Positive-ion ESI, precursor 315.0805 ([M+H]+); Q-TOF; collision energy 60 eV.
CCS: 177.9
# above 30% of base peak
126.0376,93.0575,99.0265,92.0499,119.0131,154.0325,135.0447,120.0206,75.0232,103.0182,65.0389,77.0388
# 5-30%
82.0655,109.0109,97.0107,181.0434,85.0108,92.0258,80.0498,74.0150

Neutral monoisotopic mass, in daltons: 314.0725. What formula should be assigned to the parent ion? C16H15N2O3S+. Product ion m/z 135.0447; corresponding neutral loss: C8H8N2OS. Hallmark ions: 77.0388 = phenyl. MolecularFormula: C16H14N2O3S. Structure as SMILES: O=C(OC)c1cccc(Oc2ncnc3sc(C)c(C)c23)c1.
